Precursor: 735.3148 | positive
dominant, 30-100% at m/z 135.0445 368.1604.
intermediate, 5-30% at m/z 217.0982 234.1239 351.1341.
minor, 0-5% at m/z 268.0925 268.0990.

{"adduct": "[2M+H]+", "neutral_mass": "367.1532", "formula": "C20H21N3O4", "precursor_ion": "C40H43N6O8+", "groups": "amide; lactam; phenol; benzene ring; piperazine", "smiles": "Cc1ccc(O)c(C(=O)NCc2ccc(C(=O)N3CCNC(=O)C3)cc2)c1", "instrument": "Bruker timsTOF Pro 2", "collision_energy": "40 eV", "ccs": "247.0"}
